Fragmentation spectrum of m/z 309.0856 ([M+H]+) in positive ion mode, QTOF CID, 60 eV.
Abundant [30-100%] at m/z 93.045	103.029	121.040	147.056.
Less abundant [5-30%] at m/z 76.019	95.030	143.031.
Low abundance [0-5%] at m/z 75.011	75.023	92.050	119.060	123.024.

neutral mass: 308.0773
precursor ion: C15H12F3N2O2+
fragments: 147.056 C8H7N2O+; 143.031 C7H5F2O+; 123.024 C7H4FO+; 103.029 C6H3N2+; 93.045 C5H5N2+; 75.023 C6H3+
formula: C15H11F3N2O2
smiles: N#Cc1cccn(CCOc2ccccc2C(F)(F)F)c1=O
